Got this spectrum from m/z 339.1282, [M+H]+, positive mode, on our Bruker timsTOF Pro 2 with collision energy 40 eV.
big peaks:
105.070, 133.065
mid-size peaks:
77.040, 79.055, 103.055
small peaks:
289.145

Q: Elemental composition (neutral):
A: C18H18N4OS
Q: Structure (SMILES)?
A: Cc1cc(C)cc(C(=O)Nc2ccccc2Sc2nncn2C)c1
